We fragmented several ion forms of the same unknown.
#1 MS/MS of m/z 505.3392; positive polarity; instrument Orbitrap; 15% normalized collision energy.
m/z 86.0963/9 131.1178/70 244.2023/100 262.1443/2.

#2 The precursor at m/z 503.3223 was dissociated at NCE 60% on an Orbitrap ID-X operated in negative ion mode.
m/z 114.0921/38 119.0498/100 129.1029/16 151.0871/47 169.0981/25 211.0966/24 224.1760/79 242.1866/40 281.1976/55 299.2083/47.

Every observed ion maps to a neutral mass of 504.3319 from 505.3392 as [M+H]+, 504.3296 from 503.3223 as [M-H]-.
Formula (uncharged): C27H44N4O5. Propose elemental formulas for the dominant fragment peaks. from the [M-H]- precursor, 299.2083 C14H27N4O3-; 281.1976 C14H25N4O2-; 224.1760 C12H22N3O-; 151.0871 C8H11N2O-; 119.0498 C8H7O-. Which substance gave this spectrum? dihexa. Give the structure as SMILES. CCCCCC(=O)NC(Cc1ccc(O)cc1)C(=O)NC(C(=O)NCCCCCC(N)=O)C(C)CC.
